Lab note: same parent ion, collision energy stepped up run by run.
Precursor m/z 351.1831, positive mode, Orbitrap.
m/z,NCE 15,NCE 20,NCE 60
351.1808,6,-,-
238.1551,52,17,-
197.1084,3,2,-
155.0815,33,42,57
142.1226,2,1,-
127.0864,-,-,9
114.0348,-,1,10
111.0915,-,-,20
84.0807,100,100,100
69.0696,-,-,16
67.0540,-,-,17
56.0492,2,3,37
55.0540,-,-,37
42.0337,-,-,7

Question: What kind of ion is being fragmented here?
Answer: [M+H]+
Question: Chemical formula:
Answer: C17H23FN4O3
Question: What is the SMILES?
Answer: O=C1NCCCCC1NC(=O)N1CCC(Oc2ncccc2F)CC1
